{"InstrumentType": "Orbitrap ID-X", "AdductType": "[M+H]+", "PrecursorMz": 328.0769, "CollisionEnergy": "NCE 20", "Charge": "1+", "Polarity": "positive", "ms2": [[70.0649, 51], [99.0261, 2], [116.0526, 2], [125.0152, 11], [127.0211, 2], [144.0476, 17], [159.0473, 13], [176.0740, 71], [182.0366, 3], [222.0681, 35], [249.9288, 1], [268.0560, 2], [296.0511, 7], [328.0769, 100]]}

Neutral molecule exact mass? 327.0696
Deduce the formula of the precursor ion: C15H19ClNO3S+
Major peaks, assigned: 296.0511 C14H15ClNO2S+, 222.0681 C12H13ClNO+, 176.0740 C7H14NO2S+, 159.0473 C7H11O2S+, 144.0476 C6H10NOS+, 125.0152 C7H6Cl+, 70.0649 C4H8N+
Suggest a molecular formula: C15H18ClNO3S
Ring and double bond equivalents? 7
2D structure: COC(=O)CSC1CCN(C(=O)Cc2ccccc2Cl)C1
